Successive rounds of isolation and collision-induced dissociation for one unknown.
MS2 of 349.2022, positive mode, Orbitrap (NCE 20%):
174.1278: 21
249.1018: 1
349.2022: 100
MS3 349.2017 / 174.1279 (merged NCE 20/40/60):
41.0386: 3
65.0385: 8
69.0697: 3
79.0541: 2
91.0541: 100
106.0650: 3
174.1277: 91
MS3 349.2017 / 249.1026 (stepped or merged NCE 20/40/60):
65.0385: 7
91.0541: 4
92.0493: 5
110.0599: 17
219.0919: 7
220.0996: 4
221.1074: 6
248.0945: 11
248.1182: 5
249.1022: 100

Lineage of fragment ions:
C21H25N4O+, minus C9H9N3O gives C12H16N+
adduct: [M+H]+
formula: C21H24N4O
smiles: Cc1ccn2cc(C(=O)NC3CCN(Cc4ccccc4)CC3)nc2c1
